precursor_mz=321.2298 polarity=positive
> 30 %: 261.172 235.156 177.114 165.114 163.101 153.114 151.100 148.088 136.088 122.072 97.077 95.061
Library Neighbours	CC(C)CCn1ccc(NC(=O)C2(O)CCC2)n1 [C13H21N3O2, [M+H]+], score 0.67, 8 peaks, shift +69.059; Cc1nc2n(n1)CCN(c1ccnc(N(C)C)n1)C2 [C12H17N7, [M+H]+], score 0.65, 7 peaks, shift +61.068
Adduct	[M+H]+
Formula	C17H28N4O2
Precursor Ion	C17H29N4O2+
Smiles	Cc1cnc(N(C)CC2CCCO2)nc1N(C)CC1CCCO1
Instrument	Bruker timsTOF Pro 2
Collision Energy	60 eV
